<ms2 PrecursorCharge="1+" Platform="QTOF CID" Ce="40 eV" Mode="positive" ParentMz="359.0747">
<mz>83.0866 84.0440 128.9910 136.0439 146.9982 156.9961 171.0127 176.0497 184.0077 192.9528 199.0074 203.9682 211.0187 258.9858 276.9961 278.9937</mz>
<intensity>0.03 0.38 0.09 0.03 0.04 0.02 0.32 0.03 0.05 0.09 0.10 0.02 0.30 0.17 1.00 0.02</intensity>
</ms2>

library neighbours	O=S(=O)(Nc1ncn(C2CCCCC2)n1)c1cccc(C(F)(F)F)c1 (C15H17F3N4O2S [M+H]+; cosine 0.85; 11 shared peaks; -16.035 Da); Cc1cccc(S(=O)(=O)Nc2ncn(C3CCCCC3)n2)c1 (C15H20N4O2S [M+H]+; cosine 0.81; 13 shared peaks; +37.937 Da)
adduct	[M+H]+
candidate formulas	C9H19ClF4N4S2 (-0.4 ppm), C8H11F4N8O2P (-1.3 ppm), C9H11ClF4N8O (-1.7 ppm), C14H16ClFN4O2S (+2.2 ppm), C11H14ClF3N4O4 (+5.2 ppm); 141 CHNOPSFCl formulas within 10 ppm
formula	C14H16ClFN4O2S
smiles	O=S(=O)(Nc1ncn(C2CCCCC2)n1)c1cc(F)cc(Cl)c1
